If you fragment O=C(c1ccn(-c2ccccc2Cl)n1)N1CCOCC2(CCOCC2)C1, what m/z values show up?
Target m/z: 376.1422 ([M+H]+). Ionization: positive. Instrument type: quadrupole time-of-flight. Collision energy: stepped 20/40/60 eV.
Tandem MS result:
large [above 30% of base peak]: 205.017,376.144
medium [5-30%]: 142.053,204.033,248.059
small [below 5%]: 141.045,249.052,266.070,278.070
Collision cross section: 187.4
